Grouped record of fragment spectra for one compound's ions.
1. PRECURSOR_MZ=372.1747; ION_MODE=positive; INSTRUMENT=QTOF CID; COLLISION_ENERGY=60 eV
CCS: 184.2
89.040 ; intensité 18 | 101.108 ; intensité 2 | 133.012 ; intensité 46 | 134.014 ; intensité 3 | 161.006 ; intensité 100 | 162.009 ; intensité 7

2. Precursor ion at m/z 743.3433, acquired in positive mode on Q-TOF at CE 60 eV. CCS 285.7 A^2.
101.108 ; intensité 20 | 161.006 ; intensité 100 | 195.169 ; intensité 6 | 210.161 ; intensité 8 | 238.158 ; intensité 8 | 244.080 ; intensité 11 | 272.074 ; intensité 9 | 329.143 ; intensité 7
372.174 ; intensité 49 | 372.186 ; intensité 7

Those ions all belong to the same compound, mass 371.1674 from 372.1747 as [M+H]+; 371.1680 from 743.3433 as [2M+H]+.
Formula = C20H25N3O2S
Fragments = from the [2M+H]+ precursor, 372.174 C20H26N3O2S+, 244.080 C14H14NOS+, 210.161 C11H20N3O+, 161.006 C9H5OS+, 101.108 C5H13N2+
Smiles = CN1CCN(C(=O)C2CCN(C(=O)c3csc4ccccc34)CC2)CC1
Name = 1-[1-(1-benzothiophene-3-carbonyl)piperidine-4-carbonyl]-4-methylpiperazine
